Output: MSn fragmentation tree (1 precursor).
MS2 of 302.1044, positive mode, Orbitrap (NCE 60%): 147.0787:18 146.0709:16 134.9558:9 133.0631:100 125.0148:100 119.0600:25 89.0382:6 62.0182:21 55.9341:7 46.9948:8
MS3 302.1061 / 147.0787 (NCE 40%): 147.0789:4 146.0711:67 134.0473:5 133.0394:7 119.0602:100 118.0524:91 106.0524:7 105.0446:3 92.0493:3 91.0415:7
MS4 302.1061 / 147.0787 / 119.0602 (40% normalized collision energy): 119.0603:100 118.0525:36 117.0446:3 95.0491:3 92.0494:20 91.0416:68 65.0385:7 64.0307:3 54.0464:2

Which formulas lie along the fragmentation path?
C16H17ClN3O+, minus C8H8ClO gives C8H9N3+, minus CH2N gives C7H7N2+
1. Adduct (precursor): [M+H]+
2. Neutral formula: C16H16ClN3O
3. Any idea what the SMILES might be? OCCNc1nc2ccccc2n1Cc1cccc(Cl)c1
